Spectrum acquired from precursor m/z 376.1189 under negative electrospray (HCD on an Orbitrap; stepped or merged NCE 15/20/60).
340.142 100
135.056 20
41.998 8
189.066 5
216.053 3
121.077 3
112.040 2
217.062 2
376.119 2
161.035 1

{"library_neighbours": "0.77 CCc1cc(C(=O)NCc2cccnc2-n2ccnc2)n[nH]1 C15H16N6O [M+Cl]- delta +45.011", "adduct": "[M+Cl]-", "formula": "C17H19N5O3", "fragments": "340.142 C17H18N5O3-; 189.066 C10H9N2O2-; 135.056 C7H7N2O-; 41.998 CNO-", "smiles": "N1(C)C(=O)CC(C(=O)Nc2cccc(C(N)=O)c2)C1c1ccnn1C"}
